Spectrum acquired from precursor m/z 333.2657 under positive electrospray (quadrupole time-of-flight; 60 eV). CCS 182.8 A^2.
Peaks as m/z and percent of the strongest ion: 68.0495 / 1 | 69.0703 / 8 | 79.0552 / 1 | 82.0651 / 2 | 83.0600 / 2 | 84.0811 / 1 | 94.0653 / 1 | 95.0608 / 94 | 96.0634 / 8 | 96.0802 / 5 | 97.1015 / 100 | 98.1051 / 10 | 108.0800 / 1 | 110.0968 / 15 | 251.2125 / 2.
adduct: [M+H]+
precursor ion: C19H33N4O+
fragments: 110.0968 C7H12N+; 97.1015 C7H13+; 95.0608 C5H7N2+
formula: C19H32N4O
rdbe: 6
smiles: CCC1(C(=O)NCCC2CCN(Cc3nccn3C)C2)CCCC1
